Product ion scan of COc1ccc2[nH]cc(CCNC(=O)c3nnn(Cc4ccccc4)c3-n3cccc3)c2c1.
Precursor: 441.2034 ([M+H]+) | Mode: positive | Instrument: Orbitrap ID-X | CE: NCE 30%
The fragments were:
STRONG (above 30% of base peak): 174.091 [C11H12NO+]
MEDIUM (5-30%): 91.054 [C7H7+], 264.138, 278.129, 223.087
WEAK (below 5%): 306.124, 173.084 [C11H11NO+]
